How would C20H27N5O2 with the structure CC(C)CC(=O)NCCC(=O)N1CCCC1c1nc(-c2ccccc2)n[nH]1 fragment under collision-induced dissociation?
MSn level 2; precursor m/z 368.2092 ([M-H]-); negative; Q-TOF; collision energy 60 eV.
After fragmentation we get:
100.0765, 12 "C5H10NO-"
158.0727, 9 "C9H8N3-"
169.0518, 20 "C9H5N4-"
183.0805, 4
184.0877, 100 "C11H10N3-"
185.0846, 38 "C10H9N4-"
196.0882, 19 "C12H10N3-"
211.0996, 3 "C12H11N4-"
213.1146, 43 "C12H13N4-"
